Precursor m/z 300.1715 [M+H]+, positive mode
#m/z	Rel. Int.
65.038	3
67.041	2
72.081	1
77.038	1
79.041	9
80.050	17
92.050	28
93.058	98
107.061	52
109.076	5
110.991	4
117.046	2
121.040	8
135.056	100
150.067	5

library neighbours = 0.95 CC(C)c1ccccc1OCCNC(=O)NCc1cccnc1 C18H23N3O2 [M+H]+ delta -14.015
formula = C17H21N3O2
precursor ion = C17H22N3O2+
fragments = 135.056 C7H7N2O+; 107.061 C6H7N2+; 93.058 C6H7N+; 92.050 C6H6N+; 80.050 C5H6N+
groups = urea; benzene ring; pyridine
smiles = CCC(CNC(=O)NCc1cccnc1)Oc1ccccc1
instrument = Bruker timsTOF Pro 2
collision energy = 60 eV
ccs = 166.3
